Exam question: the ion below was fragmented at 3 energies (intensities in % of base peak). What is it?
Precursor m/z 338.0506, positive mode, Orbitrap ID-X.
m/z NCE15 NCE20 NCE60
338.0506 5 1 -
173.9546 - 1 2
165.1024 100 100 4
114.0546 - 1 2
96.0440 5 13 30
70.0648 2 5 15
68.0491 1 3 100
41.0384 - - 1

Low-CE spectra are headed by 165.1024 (C9H13N2O+); high-CE spectra are headed by 68.0491 (C4H6N+).
Question: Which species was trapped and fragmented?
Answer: [M+H]+
Question: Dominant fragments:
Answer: 165.1024 C9H13N2O+, 96.0440 C5H6NO+, 70.0648 C4H8N+, 68.0491 C4H6N+
Question: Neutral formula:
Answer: C14H16BrN3O2
Question: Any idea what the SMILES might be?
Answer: Cc1nc(CN2CCC(Oc3ccncc3Br)C2)co1
